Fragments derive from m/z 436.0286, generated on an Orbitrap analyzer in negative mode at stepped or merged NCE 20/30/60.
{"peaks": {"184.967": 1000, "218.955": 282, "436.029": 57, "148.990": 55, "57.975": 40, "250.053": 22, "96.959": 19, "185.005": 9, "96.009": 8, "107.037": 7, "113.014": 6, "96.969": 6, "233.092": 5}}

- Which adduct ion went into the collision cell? [M-H]-
- Candidate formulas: C13H11F4N7O2S2 (+1.6 ppm), C19H17Cl2N3O3S (-2.0 ppm), C16H11ClF2N7O2P (-2.2 ppm), C20H6F3N5O4 (-3.0 ppm), C26H13ClNO2P (-3.1 ppm); 152 CHNOPSFCl formulas within 5 ppm
- Anyone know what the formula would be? C19H17Cl2N3O3S
- Write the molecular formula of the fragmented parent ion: C19H16Cl2N3O3S-
- Main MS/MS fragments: 218.955 C7H5Cl2N2S-, 57.975 CNS-
- The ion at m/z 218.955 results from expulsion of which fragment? C12H11NO3
- Compound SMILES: CCOc1ccc(NC(=O)C2CC(=O)N=C(Nc3ccc(Cl)c(Cl)c3)S2)cc1
